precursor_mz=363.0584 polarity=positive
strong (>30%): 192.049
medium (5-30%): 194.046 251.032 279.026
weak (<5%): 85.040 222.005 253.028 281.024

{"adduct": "[M+H]+", "neutral_mass": "362.0507", "formula": "C15H14N4O3S2", "fragments": "279.026 C12H11N2O2S2+, 251.032 C11H11N2OS2+", "smiles": "O=C(CSc1nc2sc3c(c2c(=O)[nH]1)CCCC3)Nc1ccon1", "instrument": "Bruker timsTOF Pro 2", "collision_energy": "40 eV", "ccs": "181.0"}
